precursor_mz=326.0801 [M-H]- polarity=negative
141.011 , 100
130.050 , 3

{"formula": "C15H18ClNO5", "fragments": "141.011 C7H6ClO-", "groups": "carboxylic acid; amide; benzene ring; morpholine; aryl chloride", "smiles": "Cc1ccc(Cl)c(OC(C)C(=O)N2CCOC(C(=O)O)C2)c1", "instrument": "Bruker timsTOF Pro 2", "collision_energy": "40 eV", "ccs": "172.2"}
